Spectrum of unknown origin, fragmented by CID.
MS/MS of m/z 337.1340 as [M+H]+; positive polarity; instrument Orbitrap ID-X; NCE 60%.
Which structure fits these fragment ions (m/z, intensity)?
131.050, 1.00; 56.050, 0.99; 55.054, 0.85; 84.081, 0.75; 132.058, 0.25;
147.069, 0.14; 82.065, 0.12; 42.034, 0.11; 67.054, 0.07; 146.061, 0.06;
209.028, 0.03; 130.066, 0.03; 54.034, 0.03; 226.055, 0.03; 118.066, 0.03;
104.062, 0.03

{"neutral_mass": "336.1256", "precursor_ion": "C15H21N4O3S+", "diagnostic_ions": "84.081 = tetrahydropyridinium (piperidine type)", "formula": "C15H20N4O3S", "smiles": "CS(=O)(=O)c1cccc(OCc2cn(C3CCNCC3)nn2)c1"}
